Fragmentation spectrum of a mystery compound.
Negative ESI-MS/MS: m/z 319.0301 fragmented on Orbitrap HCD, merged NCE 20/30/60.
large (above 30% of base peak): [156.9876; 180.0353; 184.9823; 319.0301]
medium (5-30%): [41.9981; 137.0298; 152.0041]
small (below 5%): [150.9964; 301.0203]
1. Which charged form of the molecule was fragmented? [M-H]-
2. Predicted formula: C15H13ClN2O2S
3. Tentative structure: O=C(CSc1nc(=O)[nH]c2c1CCC2)c1ccc(Cl)cc1
